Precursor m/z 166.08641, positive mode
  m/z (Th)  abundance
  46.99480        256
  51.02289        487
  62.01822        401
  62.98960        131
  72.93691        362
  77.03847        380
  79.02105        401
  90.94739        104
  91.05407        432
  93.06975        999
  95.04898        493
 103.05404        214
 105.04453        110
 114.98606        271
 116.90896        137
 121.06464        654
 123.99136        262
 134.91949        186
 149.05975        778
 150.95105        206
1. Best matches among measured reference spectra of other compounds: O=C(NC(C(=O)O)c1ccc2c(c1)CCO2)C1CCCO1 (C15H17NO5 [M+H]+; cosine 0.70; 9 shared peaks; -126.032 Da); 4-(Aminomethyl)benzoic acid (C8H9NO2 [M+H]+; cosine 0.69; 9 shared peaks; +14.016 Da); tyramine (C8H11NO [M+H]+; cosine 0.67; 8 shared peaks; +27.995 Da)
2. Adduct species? [M+H]+
3. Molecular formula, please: C9H11NO2
4. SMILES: NCc1ccccc1CC(=O)O
5. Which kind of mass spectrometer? Orbitrap ID-X, MSn scans merged into one pseudo-MS2
6. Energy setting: stepped or merged NCE 20/30/40/60
